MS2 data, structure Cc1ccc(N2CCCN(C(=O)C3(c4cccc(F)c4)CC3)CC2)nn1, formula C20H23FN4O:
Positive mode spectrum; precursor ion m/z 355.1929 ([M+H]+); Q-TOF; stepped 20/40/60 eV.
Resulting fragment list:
low abundance [0-5%]	150.1035
less abundant [5-30%]	109.0458 [C7H6F+], 115.0550, 133.0458 [C9H6F+]
abundant [30-100%]	135.0615 [C9H8F+], 355.1941 [C20H24FN4O+]
CCS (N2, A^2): 173.6
